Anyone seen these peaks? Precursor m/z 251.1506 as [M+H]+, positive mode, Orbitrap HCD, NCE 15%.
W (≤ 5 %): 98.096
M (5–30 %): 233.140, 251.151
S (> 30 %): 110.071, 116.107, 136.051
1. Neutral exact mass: 250.1430
2. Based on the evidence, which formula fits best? C12H18N4O2
3. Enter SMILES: O=C(NCCC1(O)CCC1)NCc1cccnn1
